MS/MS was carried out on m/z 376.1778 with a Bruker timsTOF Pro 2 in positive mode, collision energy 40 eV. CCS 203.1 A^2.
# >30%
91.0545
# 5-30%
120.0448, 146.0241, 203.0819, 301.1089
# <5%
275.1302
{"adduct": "[M+H]+", "candidate_formulas": "C21H21N5O2 (+2.7 ppm), C13H22F5N5O2 (+3.1 ppm), C13H28F2N3O5P (-7.8 ppm), C15H26ClN5O4 (+8.5 ppm); 72 CHNOPSFCl formulas within 10 ppm", "formula": "C21H21N5O2", "rdbe": "14", "smiles": "O=C(Nc1ccc(C(=O)Nc2ccn(Cc3ccccc3)n2)cc1)NC1CC1"}
